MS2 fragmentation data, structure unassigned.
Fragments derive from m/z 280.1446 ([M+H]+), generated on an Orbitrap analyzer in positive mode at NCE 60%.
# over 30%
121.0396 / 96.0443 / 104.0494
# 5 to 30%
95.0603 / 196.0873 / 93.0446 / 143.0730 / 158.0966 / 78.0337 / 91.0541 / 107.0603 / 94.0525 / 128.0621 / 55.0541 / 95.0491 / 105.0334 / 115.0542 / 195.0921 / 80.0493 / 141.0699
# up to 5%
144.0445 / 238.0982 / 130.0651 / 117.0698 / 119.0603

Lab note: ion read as [M+H]+, so M = 280.1446 - 1.0073 = 279.1373 Da.
Searched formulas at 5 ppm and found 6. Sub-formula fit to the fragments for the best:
C17H17N3O +0.6 ppm, 100%
C7H15F2N9O +2.0 ppm, 67%
C14H18FN3O2 -3.5 ppm, 95%
Fragment-based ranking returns C17H17N3O; error = +0.6 ppm, RDBE = 11.
Can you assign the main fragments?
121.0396 C6H5N2O+, loss of C11H13N
107.0603 C6H7N2+, loss of C11H11NO
95.0603 C5H7N2+, loss of C12H11NO
93.0446 C5H5N2+, loss of C12H13NO
78.0337 C5H4N+, loss of C12H14N2O
For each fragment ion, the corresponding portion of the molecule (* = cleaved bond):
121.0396 *c1[nH]n(*)c(=O)c1CCC
78.0337 *c1ccccn1
Record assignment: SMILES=CCCc1c(-c2ccccc2)[nH]n(-c2ccccn2)c1=O; formula=C17H17N3O
